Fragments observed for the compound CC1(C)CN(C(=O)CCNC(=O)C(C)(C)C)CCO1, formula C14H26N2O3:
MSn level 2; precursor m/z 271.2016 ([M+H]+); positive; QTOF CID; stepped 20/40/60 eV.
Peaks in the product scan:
strong, 30-100%: 156.1024 [C8H14NO2+] 271.2020 [C14H27N2O3+] 116.1075 [C6H14NO+] 170.1180 [C9H16NO2+]
medium, 5-30%: 114.0919 [C6H12NO+]
weak, 0-5%: 152.1073 [C9H14NO+] 253.1910 [C14H25N2O2+] 102.0917 [C5H12NO+] 98.0970 [C6H12N+] 85.0652 [C5H9O+]
Collision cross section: 167.6
